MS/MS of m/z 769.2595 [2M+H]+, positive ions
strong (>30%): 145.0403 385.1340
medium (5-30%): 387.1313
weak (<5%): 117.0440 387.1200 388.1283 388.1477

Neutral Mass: 384.1256
Formula: C19H20N4O3S
Smiles: O=C(c1ccc2[nH]cnc2c1)N1CCC(NS(=O)(=O)c2ccccc2)CC1
Instrument: Bruker timsTOF Pro 2
Collision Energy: 40 eV
Ccs: 259.0
